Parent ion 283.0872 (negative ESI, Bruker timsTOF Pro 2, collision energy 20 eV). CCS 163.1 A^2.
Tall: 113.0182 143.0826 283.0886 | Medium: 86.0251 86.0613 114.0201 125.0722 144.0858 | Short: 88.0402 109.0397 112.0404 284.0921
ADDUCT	[M-H]-
FORMULA	C11H16N4O3S
SMILES	c1(NC(=O)N2CCOC(C(=O)NC)C2)nc(C)cs1
NAME	N2-methyl-N4-(4-methyl-1,3-thiazol-2-yl)morpholine-2,4-dicarboxamide
